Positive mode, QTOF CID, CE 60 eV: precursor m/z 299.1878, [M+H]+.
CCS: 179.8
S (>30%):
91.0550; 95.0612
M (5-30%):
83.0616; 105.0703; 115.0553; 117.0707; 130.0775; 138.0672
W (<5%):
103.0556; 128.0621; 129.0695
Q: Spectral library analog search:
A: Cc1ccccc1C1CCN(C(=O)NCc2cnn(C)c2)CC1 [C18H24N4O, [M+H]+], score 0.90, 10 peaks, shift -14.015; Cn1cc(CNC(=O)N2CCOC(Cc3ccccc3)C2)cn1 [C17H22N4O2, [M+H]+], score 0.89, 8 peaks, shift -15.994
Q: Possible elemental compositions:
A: C11H24F2N4O3 (-3.8 ppm), C17H22N4O (+3.9 ppm), C14H28F2O2S (+9.1 ppm); 16 CHNOPSFCl formulas within 10 ppm
Q: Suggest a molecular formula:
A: C17H22N4O
Q: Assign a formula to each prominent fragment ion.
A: 138.0672 C6H8N3O+; 117.0707 C9H9+; 115.0553 C9H7+; 95.0612 C5H7N2+; 91.0550 C7H7+
Q: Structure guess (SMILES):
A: Cn1nccc1CNC(=O)N1CCC(Cc2ccccc2)C1
Q: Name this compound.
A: 3-benzyl-N-[(1-methyl-1H-pyrazol-5-yl)methyl]pyrrolidine-1-carboxamide
